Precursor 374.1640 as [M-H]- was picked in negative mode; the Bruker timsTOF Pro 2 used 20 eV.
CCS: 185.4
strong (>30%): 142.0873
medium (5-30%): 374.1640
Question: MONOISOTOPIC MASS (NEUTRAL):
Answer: 375.1707
Question: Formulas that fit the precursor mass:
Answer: C18H22FN5O3 (+1.6 ppm), C14H26F4N3O2P (+3.7 ppm), C13H25N7O4S (+6.4 ppm), C16H32Cl2FNO3 (-8.1 ppm); 71 CHNOPSFCl formulas within 10 ppm
Question: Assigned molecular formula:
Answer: C18H22FN5O3
Question: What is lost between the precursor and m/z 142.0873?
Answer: C11H9FN4O
Question: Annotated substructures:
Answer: carboxylic acid; urea; benzene ring; piperidine; aryl fluoride
Question: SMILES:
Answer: O=C(NCc1ncn(Cc2cccc(F)c2)n1)N1CC(C)CC(C(=O)O)C1
